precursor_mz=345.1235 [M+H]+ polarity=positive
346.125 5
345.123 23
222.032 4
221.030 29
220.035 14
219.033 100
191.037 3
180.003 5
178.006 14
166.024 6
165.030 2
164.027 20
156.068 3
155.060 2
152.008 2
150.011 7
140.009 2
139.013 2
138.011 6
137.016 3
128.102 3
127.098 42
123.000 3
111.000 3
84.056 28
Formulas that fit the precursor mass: C15H30Cl2S2 (-1.1 ppm), C8H19Cl2FN10 (+2.0 ppm), C16H17ClN6O (+2.9 ppm), C17H22ClFO4 (-8.3 ppm), C18H26Cl2S (+8.7 ppm); 82 CHNOPSFCl formulas within 10 ppm
Deduce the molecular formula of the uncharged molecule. C16H17ClN6O
Best-matching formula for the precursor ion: C16H18ClN6O+
Please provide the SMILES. Cc1[nH]c(-c2cccc(Cl)c2)nc1C(=O)N(C)Cc1ncnn1C
Instrument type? Bruker timsTOF Pro 2
Collision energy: 20/40/60 eV combined
Collision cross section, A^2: 180.0
